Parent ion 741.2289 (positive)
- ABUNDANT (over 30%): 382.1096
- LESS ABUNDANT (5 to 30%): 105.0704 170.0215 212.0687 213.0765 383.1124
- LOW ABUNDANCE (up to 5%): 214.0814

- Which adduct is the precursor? [2M+Na]+
- Formula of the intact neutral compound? C19H21NO4S
- Substructure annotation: sulfonamide, benzene ring, pyrrolidine
- Elucidated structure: c1cccc(C)c1CS(=O)(=O)N1CCCC1c1ccc2c(c1)OCO2
- MS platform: Bruker timsTOF Pro 2
- Which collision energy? 60 eV
- CCS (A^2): 245.3
